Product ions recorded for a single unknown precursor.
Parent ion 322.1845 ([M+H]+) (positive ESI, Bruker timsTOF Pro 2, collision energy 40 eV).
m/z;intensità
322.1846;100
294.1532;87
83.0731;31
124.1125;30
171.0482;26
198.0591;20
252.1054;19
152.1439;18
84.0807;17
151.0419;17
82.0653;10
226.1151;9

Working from [M+H]+: M = 322.1845 - 1.0073 = 321.1772 Da.
Tolerance 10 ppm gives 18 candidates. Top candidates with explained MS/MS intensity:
C11H27N7S2 +0.9 ppm, 88%
C16H21F2N5 +2.2 ppm, 100%
C18H27NO2S +3.0 ppm, 91%
C10H23N7O5 +3.6 ppm, 94%
C13H28ClN5S +5.7 ppm, 78%
Alternative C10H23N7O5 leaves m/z 151.0419 unexplained; C16H21F2N5 annotates it as C6H4FN4+.
C16H21F2N5 (+2.2 ppm, RDBE 8) gives the best fit to the product ions.
Taking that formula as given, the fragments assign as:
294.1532 C14H18F2N5+, loss of ethylene (C2H4)
198.0591 C7H6F2N5+, loss of C9H16
171.0482 C6H5F2N4+, loss of C10H17N
124.1125 C8H14N+, loss of C8H8F2N4
83.0731 C5H9N+, loss of C11H13F2N4
Portions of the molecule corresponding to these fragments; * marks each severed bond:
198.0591 *CN(*)c1ccc2nnc(C(F)F)n2n1
171.0482 *c1ccc2nnc(C(F)F)n2n1
83.0731 *C1CCCCN1*
Name: 2-(cyclobutylmethyl)-1-[3-(difluoromethyl)-[1,2,4]triazolo[4,3-b]pyridazin-6-yl]piperidine; Formula: C16H21F2N5; SMILES: FC(F)c1nnc2ccc(N3CCCCC3CC3CCC3)nn12
